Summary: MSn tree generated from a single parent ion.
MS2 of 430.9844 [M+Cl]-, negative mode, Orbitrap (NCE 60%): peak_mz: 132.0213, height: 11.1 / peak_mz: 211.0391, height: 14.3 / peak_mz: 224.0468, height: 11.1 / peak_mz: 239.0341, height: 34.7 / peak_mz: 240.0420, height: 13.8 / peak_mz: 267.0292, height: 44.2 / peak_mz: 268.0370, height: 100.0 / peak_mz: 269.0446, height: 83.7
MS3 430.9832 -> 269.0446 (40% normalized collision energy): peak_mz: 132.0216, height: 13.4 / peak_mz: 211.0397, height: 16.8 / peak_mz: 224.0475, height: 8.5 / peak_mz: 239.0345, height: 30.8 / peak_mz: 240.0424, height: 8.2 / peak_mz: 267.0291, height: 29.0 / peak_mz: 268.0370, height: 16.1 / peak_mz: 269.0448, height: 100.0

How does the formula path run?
C12H19Cl4O8- -(C3H5Cl3O)-> C9H14ClO7-
formula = C12H19Cl3O8
name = Trichlorogalactosucrose
smiles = OCC1OC(OC2(CCl)OC(CCl)C(O)C2O)C(O)C(O)C1Cl
